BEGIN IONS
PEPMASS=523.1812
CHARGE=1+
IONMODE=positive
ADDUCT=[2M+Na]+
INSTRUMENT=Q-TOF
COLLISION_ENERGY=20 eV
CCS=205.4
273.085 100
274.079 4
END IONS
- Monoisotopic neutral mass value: 250.0954
- Based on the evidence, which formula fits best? C12H14N2O4
- Determine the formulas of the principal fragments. 273.085 C12H14N2NaO4+
